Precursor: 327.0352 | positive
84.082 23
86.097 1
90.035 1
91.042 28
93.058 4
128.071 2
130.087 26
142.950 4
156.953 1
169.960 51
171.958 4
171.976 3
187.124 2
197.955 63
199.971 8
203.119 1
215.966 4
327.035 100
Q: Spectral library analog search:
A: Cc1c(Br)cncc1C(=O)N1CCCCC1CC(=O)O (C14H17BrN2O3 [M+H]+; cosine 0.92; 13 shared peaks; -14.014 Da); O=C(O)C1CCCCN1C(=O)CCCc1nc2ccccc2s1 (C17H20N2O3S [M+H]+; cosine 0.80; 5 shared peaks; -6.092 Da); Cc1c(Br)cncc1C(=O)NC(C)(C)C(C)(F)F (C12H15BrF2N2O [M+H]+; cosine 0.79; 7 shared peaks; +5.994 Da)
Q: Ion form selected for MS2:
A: [M+H]+
Q: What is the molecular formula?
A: C13H15BrN2O3
Q: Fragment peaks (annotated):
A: 197.955 C7H5BrNO+; 169.960 C6H5BrN+; 130.087 C6H12NO2+; 91.042 C6H5N+; 84.082 C5H10N+
Q: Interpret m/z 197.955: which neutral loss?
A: C6H11NO2
Q: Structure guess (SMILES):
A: Cc1c(Br)cncc1C(=O)N1CCCCC1C(=O)O
Q: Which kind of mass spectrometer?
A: Bruker timsTOF Pro 2
Q: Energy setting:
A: stepped 20/40/60 eV
